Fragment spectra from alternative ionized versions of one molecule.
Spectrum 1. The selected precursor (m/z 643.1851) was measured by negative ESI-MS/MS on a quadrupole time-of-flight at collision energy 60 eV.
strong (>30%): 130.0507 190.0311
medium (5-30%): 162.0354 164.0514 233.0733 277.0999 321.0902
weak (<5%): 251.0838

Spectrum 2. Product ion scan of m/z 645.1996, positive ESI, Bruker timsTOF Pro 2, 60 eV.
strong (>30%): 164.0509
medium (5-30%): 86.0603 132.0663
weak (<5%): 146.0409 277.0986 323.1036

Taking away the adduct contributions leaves 322.0962 from 643.1851 as [2M-H]-; 322.0962 from 645.1996 as [2M+H]+.
FORMULA: C15H15FN2O5
FRAGMENTS: from the [2M-H]- precursor, 233.0733 C12H10FN2O2-, 190.0311 C10H5FNO2-, 164.0514 C9H7FNO-, 130.0507 C5H8NO3-
SMILES: O=C1CC(C(=O)N2CCOC(C(=O)O)C2)c2ccc(F)cc2N1
